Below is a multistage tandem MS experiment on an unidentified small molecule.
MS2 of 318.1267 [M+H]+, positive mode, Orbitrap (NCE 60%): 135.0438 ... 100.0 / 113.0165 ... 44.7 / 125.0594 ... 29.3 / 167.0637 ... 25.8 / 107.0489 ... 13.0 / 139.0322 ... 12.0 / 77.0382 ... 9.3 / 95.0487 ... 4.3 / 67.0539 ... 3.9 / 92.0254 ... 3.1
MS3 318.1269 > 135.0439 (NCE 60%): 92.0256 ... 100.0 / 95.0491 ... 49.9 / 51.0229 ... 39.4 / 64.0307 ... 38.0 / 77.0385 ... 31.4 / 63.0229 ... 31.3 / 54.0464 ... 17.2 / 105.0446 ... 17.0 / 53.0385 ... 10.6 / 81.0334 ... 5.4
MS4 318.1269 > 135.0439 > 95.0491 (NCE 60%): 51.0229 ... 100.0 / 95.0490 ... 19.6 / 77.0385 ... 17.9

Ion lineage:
C16H20N3O2S+ -(C8H13N3S)-> C8H7O2+ -(C2O)-> C6H7O+
- Deduce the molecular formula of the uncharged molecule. C16H19N3O2S
- What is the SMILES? COc1cccc(C(=O)NCC2CCCN2c2nccs2)c1
